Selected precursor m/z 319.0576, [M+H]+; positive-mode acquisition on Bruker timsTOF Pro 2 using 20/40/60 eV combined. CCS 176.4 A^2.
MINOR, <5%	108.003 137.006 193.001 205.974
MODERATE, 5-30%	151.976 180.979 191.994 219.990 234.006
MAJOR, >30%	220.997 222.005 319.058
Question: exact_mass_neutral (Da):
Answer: 318.0497
Question: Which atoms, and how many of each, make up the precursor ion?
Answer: C15H15N2O2S2+
Question: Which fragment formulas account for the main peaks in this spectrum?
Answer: 234.006 C11H8NOS2+, 222.005 C10H8NOS2+, 220.997 C10H7NOS2+, 219.990 C10H6NOS2+, 191.994 C9H6NS2+
Question: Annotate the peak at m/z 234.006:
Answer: C11H8NOS2+
Question: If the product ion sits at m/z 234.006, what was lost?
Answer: C4H7NO
Question: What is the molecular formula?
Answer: C15H14N2O2S2
Question: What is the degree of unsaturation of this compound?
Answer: 10
Question: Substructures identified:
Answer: amide, benzene ring, thiophene, thiazole
Question: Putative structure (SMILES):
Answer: c12sccc1c(OCC(=O)NCC=C)cc1sc(C)nc12
